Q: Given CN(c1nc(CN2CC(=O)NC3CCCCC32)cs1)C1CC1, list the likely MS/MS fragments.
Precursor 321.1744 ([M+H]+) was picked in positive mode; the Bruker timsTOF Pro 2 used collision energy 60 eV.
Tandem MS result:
m/z 133.077;100 | 151.033;89 | 152.041;49 | 70.995;49 | 126.038;32 | 93.058;30 | 70.066;29 | 95.061;29 | 68.050;24 | 112.022;23 | 94.065;22 | 138.037;18 | 98.007;18 | 119.061;18 | 107.073;17 | 85.011;17 | 100.022;15 | 73.011;14 | 136.022;14 | 92.050;13.
Collision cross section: 176.3
